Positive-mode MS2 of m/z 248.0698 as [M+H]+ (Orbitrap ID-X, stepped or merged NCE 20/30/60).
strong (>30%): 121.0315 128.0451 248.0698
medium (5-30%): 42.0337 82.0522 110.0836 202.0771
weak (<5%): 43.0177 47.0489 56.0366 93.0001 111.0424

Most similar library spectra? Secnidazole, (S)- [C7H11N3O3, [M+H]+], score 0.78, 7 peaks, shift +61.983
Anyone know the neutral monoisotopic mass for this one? 247.0627
Which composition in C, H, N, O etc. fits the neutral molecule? C8H13N3O4S
Which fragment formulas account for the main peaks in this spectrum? 202.0771 C8H14N2O2S+; 128.0451 C4H6N3O2+; 121.0315 C4H9O2S+; 111.0424 C4H5N3O+; 110.0836 C6H10N2+; 82.0522 C4H6N2+
Assign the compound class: Organoheterocyclic compounds > Azoles > Imidazoles
Deduced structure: CCS(=O)(=O)CCn1c([N+](=O)[O-])cnc1C
State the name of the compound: tinidazole
